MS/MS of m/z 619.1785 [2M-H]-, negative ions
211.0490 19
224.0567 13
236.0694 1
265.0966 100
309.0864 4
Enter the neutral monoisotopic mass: 310.0929. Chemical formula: C15H13F3N2O2. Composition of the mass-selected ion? C30H25F6N4O4-. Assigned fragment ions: 211.0490 C10H6F3N2-. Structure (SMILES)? c12cc(C(F)(F)F)ccc1c(N1CCC(C(=O)O)C1)ccn2. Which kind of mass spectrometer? Bruker timsTOF Pro 2. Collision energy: 60 eV. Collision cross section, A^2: 232.9.
